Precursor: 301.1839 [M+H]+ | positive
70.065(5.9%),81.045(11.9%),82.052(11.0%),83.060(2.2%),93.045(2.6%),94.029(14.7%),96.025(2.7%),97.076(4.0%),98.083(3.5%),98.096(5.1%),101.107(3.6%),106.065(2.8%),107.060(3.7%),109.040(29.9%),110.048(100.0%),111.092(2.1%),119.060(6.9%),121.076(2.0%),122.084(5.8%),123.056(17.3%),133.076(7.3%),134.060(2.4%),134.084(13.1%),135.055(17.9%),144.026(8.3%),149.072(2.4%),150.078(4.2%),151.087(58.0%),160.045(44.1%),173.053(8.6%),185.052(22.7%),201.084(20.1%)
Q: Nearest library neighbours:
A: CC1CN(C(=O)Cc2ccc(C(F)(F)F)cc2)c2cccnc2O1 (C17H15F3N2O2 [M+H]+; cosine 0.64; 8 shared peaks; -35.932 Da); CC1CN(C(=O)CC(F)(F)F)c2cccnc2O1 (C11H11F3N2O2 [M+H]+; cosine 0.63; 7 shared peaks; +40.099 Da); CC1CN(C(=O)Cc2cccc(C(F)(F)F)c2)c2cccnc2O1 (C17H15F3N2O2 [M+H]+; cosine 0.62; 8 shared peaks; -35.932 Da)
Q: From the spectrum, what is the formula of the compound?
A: C14H22F2N4O
Q: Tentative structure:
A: CC(CNc1ccc(OC(F)F)cn1)N1CCN(C)CC1
Q: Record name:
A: 5-(difluoromethoxy)-N-[2-(4-methylpiperazin-1-yl)propyl]pyridin-2-amine
Q: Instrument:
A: Bruker timsTOF Pro 2
Q: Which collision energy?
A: 60 eV
Q: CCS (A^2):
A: 164.1
